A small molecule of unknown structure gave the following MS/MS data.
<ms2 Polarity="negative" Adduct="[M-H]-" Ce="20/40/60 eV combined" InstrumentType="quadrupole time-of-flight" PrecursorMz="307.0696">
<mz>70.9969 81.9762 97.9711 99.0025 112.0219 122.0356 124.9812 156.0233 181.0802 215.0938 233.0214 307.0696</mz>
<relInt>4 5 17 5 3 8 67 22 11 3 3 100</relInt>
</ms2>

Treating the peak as [M-H]- leaves a neutral of 307.0696 + 1.0073 = 308.0769 Da.
Within 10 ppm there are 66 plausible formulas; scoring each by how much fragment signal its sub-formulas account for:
C13H16N4OS2 +1.0 ppm, 100%
C12H18ClFN2O2S +2.3 ppm, 95%
C10H17FN4O2S2 -2.7 ppm, 100%
C10H14F2N4O3S +4.6 ppm, 100%
Candidate C13H16N4OS2 preferred (+1.0 ppm, RDBE 8); candidates such as C10H17FN4O2S2 achieve the same coverage only with more heteroatom kinds.
Fragment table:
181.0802 C9H13N2S-, loss of C4H2N2OS
156.0233 C5H6N3OS-, loss of C8H9NS
124.9812 C4HN2OS-, loss of C9H14N2S
99.0025 C3H3N2S-, loss of C10H12N2OS
81.9762 C3NS-, loss of C10H15N3OS
Q: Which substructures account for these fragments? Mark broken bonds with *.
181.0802 *N(C)C1CCCc2nc(C)sc21
156.0233 *N(C)C(=O)Nc1cnsc1
124.9812 *C(=O)Nc1cnsc1
99.0025 *Nc1cnsc1
All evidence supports C13H16N4OS2 with the connectivity Cc1nc2c(s1)C(N(C)C(=O)Nc1cnsc1)CCC2.
